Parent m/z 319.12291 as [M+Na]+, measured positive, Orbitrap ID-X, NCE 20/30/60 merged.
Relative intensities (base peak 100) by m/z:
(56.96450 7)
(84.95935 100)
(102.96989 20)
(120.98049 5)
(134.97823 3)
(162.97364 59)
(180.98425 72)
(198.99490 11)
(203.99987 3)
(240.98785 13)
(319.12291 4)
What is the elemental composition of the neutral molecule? C15H18F2N2O2. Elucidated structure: O=C(CCc1cccc(F)c1F)NC1CCCCNC1=O.
